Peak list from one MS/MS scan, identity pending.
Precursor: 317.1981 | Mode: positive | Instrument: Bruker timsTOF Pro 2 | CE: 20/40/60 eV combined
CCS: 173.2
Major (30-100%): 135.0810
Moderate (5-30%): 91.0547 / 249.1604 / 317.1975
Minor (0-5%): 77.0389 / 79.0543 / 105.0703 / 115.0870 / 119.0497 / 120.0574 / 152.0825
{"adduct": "[M+H]+", "formula": "C17H24N4O2", "smiles": "COc1ccc(CN(C)C(=O)NCCCn2ccnc2)cc1C"}
